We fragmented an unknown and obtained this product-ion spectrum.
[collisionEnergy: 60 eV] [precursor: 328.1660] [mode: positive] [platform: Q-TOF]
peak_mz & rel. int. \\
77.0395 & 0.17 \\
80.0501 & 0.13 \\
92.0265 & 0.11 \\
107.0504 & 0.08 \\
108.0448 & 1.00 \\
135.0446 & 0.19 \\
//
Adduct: [M+H]+
Neutral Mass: 327.1583
Precursor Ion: C18H22N3O3+
Fragments: 135.0446 C8H7O2+; 108.0448 C6H6NO+; 107.0504 C7H7O+; 80.0501 C5H6N+; 77.0395 C6H5+
Formula: C18H21N3O3
Groups: amide; methoxy; benzene ring; piperazine
Smiles: c1(C(=O)N2CCN(C(=O)c3ccn(C)c3)CC2)ccc(OC)cc1
